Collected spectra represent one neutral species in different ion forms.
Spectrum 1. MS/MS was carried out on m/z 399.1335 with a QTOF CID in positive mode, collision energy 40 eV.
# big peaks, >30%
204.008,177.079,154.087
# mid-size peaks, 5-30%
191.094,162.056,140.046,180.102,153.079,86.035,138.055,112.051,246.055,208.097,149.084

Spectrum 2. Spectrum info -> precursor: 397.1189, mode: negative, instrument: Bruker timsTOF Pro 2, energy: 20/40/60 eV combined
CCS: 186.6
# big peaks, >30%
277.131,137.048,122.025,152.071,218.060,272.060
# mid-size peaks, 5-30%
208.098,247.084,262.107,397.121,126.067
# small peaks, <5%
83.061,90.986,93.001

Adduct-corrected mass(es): 398.1262 from 399.1335 as [M+H]+, 398.1262 from 397.1189 as [M-H]-.
formula: C16H22N4O6S
fragments: from the [M-H]- precursor, 272.060 C11H14NO5S-, 218.060 C7H12N3O3S-, 208.098 C11H14NO3-, 152.071 C8H10NO2-, 126.067 C5H8N3O-
smiles: CCCn1c(O)nnc1S(=O)(=O)C(C)C(=O)Nc1ccc(OC)c(OC)c1
name: N-(3,4-dimethoxyphenyl)-2-[(5-hydroxy-4-propyl-4H-1,2,4-triazol-3-yl)sulfonyl]propanamide
